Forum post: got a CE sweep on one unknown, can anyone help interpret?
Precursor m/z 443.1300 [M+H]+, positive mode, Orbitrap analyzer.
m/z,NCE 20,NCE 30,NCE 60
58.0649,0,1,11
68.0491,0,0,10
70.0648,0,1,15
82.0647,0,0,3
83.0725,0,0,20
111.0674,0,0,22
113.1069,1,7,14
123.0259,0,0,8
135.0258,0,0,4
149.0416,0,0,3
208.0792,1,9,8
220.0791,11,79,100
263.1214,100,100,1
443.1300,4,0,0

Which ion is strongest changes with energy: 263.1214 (C14H19N2OS+) at the low end, 220.0791 (C12H14NOS+) at the high end.
Formula: C22H23ClN4O2S
Smiles: S(CC(=O)N1CCCN(Cc2nc(-c3ccc(Cl)cc3)no2)CC1)c1ccccc1
Name: 1-(4-{[3-(4-CHLOROPHENYL)-1,2,4-OXADIAZOL-5-YL]METHYL}-1,4-DIAZEPAN-1-YL)-2-(PHENYLSULFANYL)ETHAN-1-ONE
